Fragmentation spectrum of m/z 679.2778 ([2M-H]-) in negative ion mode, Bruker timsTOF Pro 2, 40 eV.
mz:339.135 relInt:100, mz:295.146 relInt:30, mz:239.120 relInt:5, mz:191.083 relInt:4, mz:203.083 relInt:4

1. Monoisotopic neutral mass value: 340.1423
2. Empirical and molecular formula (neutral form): C19H20N2O4
3. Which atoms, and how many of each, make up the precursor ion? C38H39N4O8-
4. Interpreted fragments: 339.135 C19H19N2O4-, 295.146 C18H19N2O2-, 239.120 C15H15N2O-
5. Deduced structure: CCC(=O)Nc1cccc(C(=O)NC(Cc2ccccc2)C(=O)O)c1
6. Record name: 3-phenyl-2-[(3-propanamidophenyl)formamido]propanoic acid
